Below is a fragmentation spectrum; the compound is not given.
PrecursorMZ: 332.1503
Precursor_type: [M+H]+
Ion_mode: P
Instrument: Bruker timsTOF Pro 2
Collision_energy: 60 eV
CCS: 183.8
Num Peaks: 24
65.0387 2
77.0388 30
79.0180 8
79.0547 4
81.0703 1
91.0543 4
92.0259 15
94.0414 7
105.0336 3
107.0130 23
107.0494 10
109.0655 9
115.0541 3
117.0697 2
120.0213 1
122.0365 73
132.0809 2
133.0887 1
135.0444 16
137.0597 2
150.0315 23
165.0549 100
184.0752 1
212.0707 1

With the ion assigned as [M+H]+, the free molecule has mass 332.1503 - 1.0073 = 331.1430.
Candidate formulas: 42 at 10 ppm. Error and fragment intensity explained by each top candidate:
C11H21N7O3S +1.1 ppm, 100%
C18H21NO5 +3.2 ppm, 100%
C12H22N5O4P +6.3 ppm, 100%
Result: C18H21NO5 (+3.2 ppm, RDBE 9). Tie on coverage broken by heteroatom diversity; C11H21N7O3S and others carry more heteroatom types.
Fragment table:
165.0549 C9H9O3+, loss of C9H13NO2
150.0315 C8H6O3+, loss of C10H16NO2
135.0444 C8H7O2+, loss of C10H15NO3; methylenedioxybenzyl or methoxybenzoyl
122.0365 C7H6O2+, loss of C11H16NO3
77.0388 C6H5+, loss of C12H17NO5; phenyl
Fragment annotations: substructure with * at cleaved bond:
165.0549 *C(=O)c1ccc(OC)cc1OC
135.0444 *c1ccc(OC)cc1OC
What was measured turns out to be c1cc(OCC)c(CO)cc1NC(=O)c1ccc(OC)cc1OC, i.e. C18H21NO5.
